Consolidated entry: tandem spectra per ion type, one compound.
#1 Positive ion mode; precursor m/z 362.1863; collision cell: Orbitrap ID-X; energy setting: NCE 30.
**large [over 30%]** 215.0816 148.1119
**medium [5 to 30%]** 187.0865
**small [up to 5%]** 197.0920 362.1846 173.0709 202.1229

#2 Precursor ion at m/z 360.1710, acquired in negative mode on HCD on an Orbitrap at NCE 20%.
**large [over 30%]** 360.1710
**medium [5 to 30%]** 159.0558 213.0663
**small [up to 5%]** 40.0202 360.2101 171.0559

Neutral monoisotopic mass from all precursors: 361.1790 from 362.1863 as [M+H]+; 361.1783 from 360.1710 as [M-H]-.
FORMULA	C22H23N3O2
FRAGMENTS	from the [M-H]- precursor, 213.0663 C12H9N2O2-, 159.0558 C9H7N2O-
SMILES	CC1CN(C(=O)CCCc2nc3ccccc3c(=O)[nH]2)Cc2ccccc21
